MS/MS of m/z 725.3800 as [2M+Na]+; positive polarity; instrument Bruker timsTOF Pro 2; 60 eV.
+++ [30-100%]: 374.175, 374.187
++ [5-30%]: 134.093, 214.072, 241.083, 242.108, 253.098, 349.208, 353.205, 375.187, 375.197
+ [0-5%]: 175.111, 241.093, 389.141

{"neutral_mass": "351.1947", "formula": "C21H25N3O2", "smiles": "CN(CCC(=O)Nc1ccc(N2CCCC2=O)cc1)Cc1ccccc1"}
